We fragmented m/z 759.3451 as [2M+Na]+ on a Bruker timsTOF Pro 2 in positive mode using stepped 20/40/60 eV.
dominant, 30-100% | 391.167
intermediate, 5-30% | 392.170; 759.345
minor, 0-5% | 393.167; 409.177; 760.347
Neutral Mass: 368.1770
Formula: C18H28N2O4S
